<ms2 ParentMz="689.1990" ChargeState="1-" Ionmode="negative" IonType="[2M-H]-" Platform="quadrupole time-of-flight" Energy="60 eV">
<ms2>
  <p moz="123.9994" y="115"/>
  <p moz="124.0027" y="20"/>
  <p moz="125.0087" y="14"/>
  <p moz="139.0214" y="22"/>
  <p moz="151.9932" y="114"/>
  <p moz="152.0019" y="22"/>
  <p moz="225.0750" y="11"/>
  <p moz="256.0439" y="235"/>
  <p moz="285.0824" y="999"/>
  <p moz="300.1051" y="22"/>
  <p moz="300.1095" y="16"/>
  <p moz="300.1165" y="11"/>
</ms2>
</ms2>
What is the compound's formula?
C18H19NO4S
Formula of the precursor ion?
C36H37N2O8S2-
Fragment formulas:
256.0439 C14H10NO2S-; 151.9932 C7H4O2S-; 123.9994 C6H4OS-
SMILES:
CCC(NC(=O)c1ccc(S(C)=O)cc1)(C(=O)O)c1ccccc1
